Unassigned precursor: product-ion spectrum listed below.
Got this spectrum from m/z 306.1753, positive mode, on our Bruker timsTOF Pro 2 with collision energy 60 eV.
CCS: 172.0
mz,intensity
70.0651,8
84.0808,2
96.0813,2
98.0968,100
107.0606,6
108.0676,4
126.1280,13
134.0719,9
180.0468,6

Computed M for [M+H]+: 306.1753 - 1.0073 = 305.1680
Of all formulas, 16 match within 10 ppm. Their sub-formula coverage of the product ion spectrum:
C15H23N5S +2.0 ppm, 97%
C17H24ClN3 +7.0 ppm, 93%
C17H21F2N3 -7.6 ppm, 93%
Fragments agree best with C15H23N5S, which has 7 rings plus double bonds and a +2.0 ppm error.
Interpreting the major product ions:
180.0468 C7H8N4S+, loss of C8H16N
126.1280 C8H16N+, loss of C7H8N4S
98.0968 C6H12N+, loss of C9H12N4S
70.0651 C4H8N+, loss of C11H16N4S
Solution: 1-[3-({5,7-dimethyl-[1,2,4]triazolo[4,3-c]pyrimidin-3-yl}sulfanyl)propyl]piperidine (C15H23N5S), SMILES Cc1cc2nnc(SCCCN3CCCCC3)n2c(C)n1.
